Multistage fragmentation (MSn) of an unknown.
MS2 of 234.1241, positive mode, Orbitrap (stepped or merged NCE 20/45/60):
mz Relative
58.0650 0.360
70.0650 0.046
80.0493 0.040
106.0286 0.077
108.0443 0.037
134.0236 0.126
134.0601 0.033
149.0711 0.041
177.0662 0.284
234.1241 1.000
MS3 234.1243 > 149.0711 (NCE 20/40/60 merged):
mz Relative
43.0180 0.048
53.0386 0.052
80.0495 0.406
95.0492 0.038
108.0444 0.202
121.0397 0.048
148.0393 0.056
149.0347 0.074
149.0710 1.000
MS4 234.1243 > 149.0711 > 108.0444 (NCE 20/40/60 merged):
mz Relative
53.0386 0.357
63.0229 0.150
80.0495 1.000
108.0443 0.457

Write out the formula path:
C12H16N3O2+ -(C4H7NO)-> C8H9N2O+ -(C2H3N)-> C6H6NO+
Adduct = [M+H]+
Formula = C12H15N3O2
Class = Diazinanes / Piperazines
Name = Pardoprunox
Smiles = CN1CCN(c2cccc3[nH]c(=O)oc23)CC1
